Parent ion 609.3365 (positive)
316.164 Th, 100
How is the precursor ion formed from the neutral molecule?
[2M+Na]+
State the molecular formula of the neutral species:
C15H23N3O3
Precursor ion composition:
C30H46N6NaO6+
Which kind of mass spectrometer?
Bruker timsTOF Pro 2
Collision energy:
20 eV
Collision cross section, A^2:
244.9
